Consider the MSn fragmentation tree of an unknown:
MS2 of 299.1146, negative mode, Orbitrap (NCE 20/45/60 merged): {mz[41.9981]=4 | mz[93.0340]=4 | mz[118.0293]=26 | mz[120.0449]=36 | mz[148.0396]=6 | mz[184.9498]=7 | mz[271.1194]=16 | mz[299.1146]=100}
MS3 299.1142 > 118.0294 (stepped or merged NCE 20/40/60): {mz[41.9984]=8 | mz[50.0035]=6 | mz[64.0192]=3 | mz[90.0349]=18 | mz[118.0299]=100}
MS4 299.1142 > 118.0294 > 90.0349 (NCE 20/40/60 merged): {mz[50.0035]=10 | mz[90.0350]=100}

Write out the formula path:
C15H15N4O3- -(C8H11N3O2)-> C7H4NO- -(CO)-> C6H4N-
Adduct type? [M-H]-
Q: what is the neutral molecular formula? C15H16N4O3
Predicted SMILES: CC(C)n1cc(NC(=O)c2ccc3c(c2)NC(=O)CO3)cn1
